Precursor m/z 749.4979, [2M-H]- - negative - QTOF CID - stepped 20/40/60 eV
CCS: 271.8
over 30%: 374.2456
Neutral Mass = 375.2522
Formula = C21H33N3O3
